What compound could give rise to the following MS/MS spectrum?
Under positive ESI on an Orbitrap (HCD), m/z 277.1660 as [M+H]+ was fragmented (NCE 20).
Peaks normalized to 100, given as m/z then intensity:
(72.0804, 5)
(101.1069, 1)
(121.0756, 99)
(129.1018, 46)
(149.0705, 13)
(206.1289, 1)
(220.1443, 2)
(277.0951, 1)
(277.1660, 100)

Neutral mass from [M+H]+: 277.1660 - 1.0073 = 276.1587 Da.
Formula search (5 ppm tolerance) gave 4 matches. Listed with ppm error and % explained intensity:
C14H20N4O2 +0.4 ppm, 100%
C9H21ClN8 +3.5 ppm, 13%
C11H21FN4O3 -3.8 ppm, 33%
We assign C14H20N4O2, which fits the MS/MS peaks best (+0.4 ppm; RDBE = 7).
Peak-by-peak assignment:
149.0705 C8H9N2O+, loss of C6H12N2O
129.1018 C6H13N2O+, loss of C8H8N2O
121.0756 C7H9N2+, loss of C7H12N2O2
72.0804 C4H10N+, loss of C10H11N3O2
Compound: CC1CN(C(=O)C2CCCc3[nH]ncc32)CC(=O)N1C; Formula: C14H20N4O2
